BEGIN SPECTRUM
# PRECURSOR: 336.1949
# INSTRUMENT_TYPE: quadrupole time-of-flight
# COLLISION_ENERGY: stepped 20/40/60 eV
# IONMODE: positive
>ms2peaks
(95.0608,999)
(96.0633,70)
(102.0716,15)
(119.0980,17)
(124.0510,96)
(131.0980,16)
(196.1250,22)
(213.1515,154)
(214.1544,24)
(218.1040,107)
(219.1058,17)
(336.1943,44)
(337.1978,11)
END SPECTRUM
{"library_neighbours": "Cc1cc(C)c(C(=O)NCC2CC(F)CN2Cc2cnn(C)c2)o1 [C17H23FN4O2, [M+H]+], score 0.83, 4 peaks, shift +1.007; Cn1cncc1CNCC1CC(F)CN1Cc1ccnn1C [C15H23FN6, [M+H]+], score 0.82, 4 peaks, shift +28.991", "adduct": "[M+H]+", "candidate_formulas": "C15H22FN7O (+1.9 ppm), C15H30FN3S2 (+3.3 ppm), C15H30NO5P (+4.4 ppm), C18H21N7 (+5.3 ppm), C17H31ClFNS (+7.9 ppm); 27 CHNOPSFCl formulas within 10 ppm", "formula": "C15H22FN7O", "fragments": "218.1040 C10H12N5O+; 213.1515 C10H18FN4+; 124.0510 C5H6N3O+; 95.0608 C5H7N2+", "smiles": "Cn1cc(CN2CC(F)CC2CNC(=O)Nc2ccnn2C)cn1"}
